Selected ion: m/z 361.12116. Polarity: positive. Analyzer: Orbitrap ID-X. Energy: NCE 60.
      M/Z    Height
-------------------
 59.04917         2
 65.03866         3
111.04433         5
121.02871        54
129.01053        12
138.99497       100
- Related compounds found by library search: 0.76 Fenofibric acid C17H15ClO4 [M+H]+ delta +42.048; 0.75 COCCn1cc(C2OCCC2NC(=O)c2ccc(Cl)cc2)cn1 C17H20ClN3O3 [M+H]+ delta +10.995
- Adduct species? [M+H]+
- Formulas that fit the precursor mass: C14H24F3O3PS (+0.8 ppm), C19H21FN2S2 (+2.4 ppm), C20H21ClO4 (+2.9 ppm), C17H18FN4O2P (-3.5 ppm); 56 CHNOPSFCl formulas within 5 ppm
- Formula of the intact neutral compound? C20H21ClO4
- Compound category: Benzene and substituted derivatives / Benzophenones
- Which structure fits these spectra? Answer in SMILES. CC(C)OC(=O)C(C)(C)Oc1ccc(C(=O)c2ccc(Cl)cc2)cc1
- So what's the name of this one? fenofibrate
